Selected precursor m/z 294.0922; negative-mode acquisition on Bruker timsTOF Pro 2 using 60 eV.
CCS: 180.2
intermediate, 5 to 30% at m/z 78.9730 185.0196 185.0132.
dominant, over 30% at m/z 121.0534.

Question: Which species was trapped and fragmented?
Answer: [M-H]-
Question: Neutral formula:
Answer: C13H17N3O3S
Question: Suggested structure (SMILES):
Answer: COc1ccc(S(=O)(=O)NC(C)c2ncc[nH]2)c(C)c1
